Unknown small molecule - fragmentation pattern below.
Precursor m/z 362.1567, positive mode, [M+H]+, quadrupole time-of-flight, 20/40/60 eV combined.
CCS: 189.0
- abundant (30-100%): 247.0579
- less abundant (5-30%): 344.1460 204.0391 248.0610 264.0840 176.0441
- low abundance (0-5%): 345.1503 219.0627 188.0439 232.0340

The [M+H]+ assignment implies a neutral mass of 362.1567 - 1.0073 = 361.1494 Da.
formula_candidates=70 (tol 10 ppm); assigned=C20H21F2NO3; error=+1.3 ppm; rdbe=10
Assign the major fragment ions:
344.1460 C20H20F2NO2+, loss of water (H2O)
264.0840 C14H12F2NO2+, loss of C6H10O
247.0579 C14H9F2O2+, loss of C6H13NO
219.0627 C13H9F2O+, loss of C7H13NO2
204.0391 C12H6F2O+, loss of C8H16NO2
188.0439 C12H6F2+, loss of C8H16NO3
176.0441 C11H6F2+, loss of C9H16NO3
Give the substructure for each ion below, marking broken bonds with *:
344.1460 *C1(CCNC(=O)c2ccc(-c3ccc(OC)cc3F)cc2F)CCC1
264.0840 *NC(=O)c1ccc(-c2ccc(OC)cc2F)cc1F
247.0579 *C(=O)c1ccc(-c2ccc(OC)cc2F)cc1F
219.0627 *c1ccc(-c2ccc(OC)cc2F)cc1F
Everything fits COc1ccc(-c2ccc(C(=O)NCCC3(O)CCC3)c(F)c2)c(F)c1, a C20H21F2NO3 molecule.
